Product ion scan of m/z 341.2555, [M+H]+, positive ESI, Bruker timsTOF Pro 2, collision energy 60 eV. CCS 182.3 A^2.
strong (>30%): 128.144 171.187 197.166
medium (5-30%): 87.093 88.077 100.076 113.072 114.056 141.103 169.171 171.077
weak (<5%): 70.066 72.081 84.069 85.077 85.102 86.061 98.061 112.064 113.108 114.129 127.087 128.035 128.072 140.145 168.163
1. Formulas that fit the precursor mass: C17H32N4O3 (+2.3 ppm), C15H29FN8 (-5.0 ppm), C10H29FN10O2 (+6.8 ppm), C17H35ClF2N2 (+7.5 ppm), C15H31F3N4O (+9.5 ppm); 13 CHNOPSFCl formulas within 10 ppm
2. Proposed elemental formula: C17H32N4O3
3. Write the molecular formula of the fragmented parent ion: C17H33N4O3+
4. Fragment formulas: 197.166 C11H21N2O+, 171.187 C10H23N2+, 128.144 C8H18N+
5. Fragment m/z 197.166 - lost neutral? C6H12N2O2
6. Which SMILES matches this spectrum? CC(C)(C)CCN1CCN(C(=O)NCC(=O)N2CCOCC2)CC1
